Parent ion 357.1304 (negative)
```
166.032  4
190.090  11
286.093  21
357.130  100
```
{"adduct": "[M-H]-", "candidate_formulas": "C15H28ClFO4S (-1.1 ppm), C16H26N2O3S2 (-2.3 ppm), C16H23F5OS (-3.6 ppm); 45 CHNOPSFCl formulas within 5 ppm", "formula": "C16H26N2O3S2", "smiles": "c1(S(=O)(=O)NC2CCCCCCC2)ccc(CCNC(C)=O)s1", "instrument": "Orbitrap ID-X", "collision_energy": "NCE 20%"}
